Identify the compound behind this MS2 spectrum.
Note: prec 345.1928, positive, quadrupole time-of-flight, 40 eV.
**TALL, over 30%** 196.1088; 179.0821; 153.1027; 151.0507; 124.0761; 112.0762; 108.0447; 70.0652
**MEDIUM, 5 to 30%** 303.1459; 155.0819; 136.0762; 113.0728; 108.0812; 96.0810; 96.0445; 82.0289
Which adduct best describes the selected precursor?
[M+H]+
State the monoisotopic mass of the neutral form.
344.1848
Formula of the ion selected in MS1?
C18H25N4O3+
Fragmentation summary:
179.0821 C9H11N2O2+, 151.0507 C7H7N2O2+, 124.0761 C7H10NO+, 108.0447 C6H6NO+, 70.0652 C4H8N+
Interpret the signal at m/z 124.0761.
C7H10NO+
Loss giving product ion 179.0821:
C9H14N2O
Indicative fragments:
70.0652 = pyrrolinium (proline/pyrrolidine immonium)
Molecular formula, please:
C18H24N4O3
Total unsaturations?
9
Can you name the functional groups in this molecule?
urea; pyridine; pyrrolidine
Identify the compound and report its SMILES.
Cc1cc(C2CCCN2C(=O)NCc2ccc(OC(C)C)nc2)on1
